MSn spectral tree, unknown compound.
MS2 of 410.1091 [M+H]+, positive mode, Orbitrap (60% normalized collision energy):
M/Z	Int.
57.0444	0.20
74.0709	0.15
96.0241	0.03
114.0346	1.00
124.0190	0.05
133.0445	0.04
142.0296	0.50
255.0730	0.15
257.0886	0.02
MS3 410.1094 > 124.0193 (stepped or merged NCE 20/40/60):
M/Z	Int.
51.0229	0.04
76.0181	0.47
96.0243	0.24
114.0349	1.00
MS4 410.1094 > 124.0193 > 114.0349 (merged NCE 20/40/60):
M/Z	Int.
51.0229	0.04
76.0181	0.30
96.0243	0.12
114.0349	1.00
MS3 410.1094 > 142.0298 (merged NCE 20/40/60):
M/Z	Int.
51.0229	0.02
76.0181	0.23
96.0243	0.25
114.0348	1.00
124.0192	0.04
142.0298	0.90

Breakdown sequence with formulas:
C17H18F2N5O3S+ -(C11H15FN4O2S)-> C6H3FNO+
Question: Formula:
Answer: C17H17F2N5O3S
Question: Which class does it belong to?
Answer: Benzene and substituted derivatives / Anilides
Question: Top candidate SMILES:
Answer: CN1C(N)=NC(C)(c2cc(NC(=O)c3ccc(F)cn3)ccc2F)CS1(=O)=O
Question: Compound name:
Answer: Verubecestat
